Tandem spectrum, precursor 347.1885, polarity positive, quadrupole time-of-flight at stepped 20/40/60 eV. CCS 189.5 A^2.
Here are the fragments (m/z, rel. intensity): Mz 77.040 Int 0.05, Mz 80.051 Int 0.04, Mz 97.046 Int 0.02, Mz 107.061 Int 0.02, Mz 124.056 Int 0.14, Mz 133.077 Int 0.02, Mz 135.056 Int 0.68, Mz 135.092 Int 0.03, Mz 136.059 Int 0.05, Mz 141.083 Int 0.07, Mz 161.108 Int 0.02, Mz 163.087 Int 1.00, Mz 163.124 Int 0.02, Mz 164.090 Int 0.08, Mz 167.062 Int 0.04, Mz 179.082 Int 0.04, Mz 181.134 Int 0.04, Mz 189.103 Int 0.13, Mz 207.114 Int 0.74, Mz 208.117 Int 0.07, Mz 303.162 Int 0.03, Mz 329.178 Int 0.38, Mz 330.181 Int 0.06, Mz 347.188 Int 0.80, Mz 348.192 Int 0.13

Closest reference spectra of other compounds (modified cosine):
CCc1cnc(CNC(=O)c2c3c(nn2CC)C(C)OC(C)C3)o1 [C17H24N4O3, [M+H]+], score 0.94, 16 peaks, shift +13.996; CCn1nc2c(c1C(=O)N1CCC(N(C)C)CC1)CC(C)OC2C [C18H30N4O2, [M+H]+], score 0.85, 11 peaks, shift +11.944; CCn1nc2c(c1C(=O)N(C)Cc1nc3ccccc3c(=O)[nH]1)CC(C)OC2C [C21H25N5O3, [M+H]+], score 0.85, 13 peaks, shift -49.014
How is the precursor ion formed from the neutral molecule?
[M+H]+
Monoisotopic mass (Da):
346.1805
Which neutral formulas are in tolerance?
C17H30O5S (-0.5 ppm), C18H23FN4O2 (+2.1 ppm), C14H29ClF2N2O3 (-6.5 ppm), C18H28F2O2S (+9.9 ppm); 46 CHNOPSFCl formulas within 10 ppm
What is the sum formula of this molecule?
C18H23FN4O2
Which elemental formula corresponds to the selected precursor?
C18H24FN4O2+
What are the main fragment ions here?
329.178 C18H22FN4O+, 207.114 C11H15N2O2+, 124.056 C7H7FN+
Annotated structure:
CCn1nc2c(c1C(=O)NCc1nccc(C)c1F)CC(C)OC2C
